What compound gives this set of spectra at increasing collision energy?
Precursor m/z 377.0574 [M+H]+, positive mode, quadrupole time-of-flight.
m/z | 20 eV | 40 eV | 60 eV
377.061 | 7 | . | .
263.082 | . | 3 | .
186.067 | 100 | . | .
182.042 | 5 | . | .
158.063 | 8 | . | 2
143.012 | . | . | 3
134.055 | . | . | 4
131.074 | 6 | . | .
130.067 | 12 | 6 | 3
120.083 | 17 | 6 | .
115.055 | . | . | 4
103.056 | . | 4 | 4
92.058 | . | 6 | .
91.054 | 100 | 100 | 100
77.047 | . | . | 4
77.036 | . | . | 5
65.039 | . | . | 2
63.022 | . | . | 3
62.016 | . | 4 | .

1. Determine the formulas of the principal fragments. 91.054 C7H7+
2. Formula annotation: C17H14Cl2N4O2
3. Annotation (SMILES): COc1cc(Cl)c(Cl)cc1NC(=O)c1cn(Cc2ccccc2)nn1
